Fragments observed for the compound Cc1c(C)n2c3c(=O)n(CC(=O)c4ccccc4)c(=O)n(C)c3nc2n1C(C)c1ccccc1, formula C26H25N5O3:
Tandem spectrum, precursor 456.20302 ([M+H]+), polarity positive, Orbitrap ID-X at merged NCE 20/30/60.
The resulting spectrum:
{105.06974,100; 352.14039,83; 163.09778,54; 191.09274,36; 456.20334,21; 115.12290,12; 122.07112,9}
